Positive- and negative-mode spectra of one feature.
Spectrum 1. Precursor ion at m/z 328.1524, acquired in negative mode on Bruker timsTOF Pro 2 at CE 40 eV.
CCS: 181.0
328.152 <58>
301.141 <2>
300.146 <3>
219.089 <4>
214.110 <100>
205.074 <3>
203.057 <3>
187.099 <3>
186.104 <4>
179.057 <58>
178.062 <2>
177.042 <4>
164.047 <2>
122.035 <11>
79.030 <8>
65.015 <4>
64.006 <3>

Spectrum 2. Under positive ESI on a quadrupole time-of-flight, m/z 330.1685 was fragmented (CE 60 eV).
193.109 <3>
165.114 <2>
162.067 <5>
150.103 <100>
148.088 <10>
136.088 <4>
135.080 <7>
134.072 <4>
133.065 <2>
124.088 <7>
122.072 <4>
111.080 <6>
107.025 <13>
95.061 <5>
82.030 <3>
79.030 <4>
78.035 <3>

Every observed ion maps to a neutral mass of 329.1597 from 328.1524 as [M-H]-; 329.1612 from 330.1685 as [M+H]+.
FORMULA	C15H19N7O2
FRAGMENTS	from the [M+H]+ precursor, 150.103 C8H12N3+; 148.088 C8H10N3+; 124.088 C6H10N3+; 107.025 C5H3N2O+; 95.061 C5H7N2+
SMILES	CCc1nc2n(n1)CC(Nc1c(C#N)c(=O)n(C)c(=O)n1C)CC2
